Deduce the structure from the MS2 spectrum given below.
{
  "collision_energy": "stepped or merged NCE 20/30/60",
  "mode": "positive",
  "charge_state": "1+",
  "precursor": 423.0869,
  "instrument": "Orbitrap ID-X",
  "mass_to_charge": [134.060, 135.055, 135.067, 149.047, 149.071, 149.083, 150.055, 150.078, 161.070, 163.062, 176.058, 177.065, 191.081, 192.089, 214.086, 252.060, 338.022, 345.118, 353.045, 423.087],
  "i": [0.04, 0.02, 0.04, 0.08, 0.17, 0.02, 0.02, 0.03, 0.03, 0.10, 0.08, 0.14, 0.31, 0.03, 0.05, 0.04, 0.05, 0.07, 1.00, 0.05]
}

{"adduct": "[M+H]+", "neutral_mass": "422.0800", "precursor_ion": "C20H21Cl2N2O4+", "fragments": "353.045 C16H15Cl2N2O3+, 191.081 C10H11N2O2+, 149.071 C8H9N2O+", "formula": "C20H20Cl2N2O4", "rdbe": "11", "groups": "amide, lactam, benzene ring, aryl chloride", "smiles": "C(Oc1ccc(Cl)cc1Cl)C(=O)Nc1ccc2c(c1)OCC(C)(C)C(=O)N2C"}
